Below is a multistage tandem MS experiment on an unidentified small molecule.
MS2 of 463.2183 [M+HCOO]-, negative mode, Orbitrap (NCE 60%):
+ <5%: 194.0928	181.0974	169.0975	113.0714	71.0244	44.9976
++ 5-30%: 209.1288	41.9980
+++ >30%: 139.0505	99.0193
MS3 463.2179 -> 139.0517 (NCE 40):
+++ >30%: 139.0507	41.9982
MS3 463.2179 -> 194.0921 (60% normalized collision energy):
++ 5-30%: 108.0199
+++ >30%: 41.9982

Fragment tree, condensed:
C22H31N4O7- -(C16H24N2O5)-> C6H7N2O2-
C22H31N4O7- -(C13H19NO5)-> C9H12N3O2-
Formula	C21H30N4O5
Smiles	CC(C)CC(NC(=O)C1CCCN1C(=O)OCc1ccccc1)C(=O)NCC(N)=O
Name	Z-Pro-leu-gly-NH2
